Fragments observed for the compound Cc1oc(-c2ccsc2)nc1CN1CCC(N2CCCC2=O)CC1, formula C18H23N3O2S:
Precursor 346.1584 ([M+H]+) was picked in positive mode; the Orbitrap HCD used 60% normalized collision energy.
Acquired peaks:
43.018 ... 98
69.033 ... 88
84.080 ... 70
110.006 ... 1000
169.133 ... 21
178.032 ... 684
